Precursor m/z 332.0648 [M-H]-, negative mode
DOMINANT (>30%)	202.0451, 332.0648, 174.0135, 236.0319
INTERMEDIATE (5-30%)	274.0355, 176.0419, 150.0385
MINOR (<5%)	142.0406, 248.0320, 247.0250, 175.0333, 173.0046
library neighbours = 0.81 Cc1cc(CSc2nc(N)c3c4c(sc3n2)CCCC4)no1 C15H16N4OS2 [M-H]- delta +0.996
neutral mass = 333.0718
formula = C14H15N5OS2
fragments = 236.0319 C10H10N3S2-; 202.0451 C10H8N3S-; 176.0419 C9H8N2S-; 174.0135 C8H4N3S-
smiles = Cc1nnc(CSc2nc(N)c3c4c(sc3n2)CCCC4)o1
instrument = Bruker timsTOF Pro 2
collision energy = 20/40/60 eV combined
ccs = 180.8
